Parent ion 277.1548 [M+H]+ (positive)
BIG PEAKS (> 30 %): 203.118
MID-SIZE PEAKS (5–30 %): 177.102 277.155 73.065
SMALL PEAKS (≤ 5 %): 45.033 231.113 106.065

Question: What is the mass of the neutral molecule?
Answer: 276.1474
Question: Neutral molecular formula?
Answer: C15H20N2O3
Question: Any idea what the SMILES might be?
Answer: CCOC(C)C(=O)NC1CCN(c2ccccc2)C1=O
Question: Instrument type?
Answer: Orbitrap ID-X
Question: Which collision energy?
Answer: NCE 15
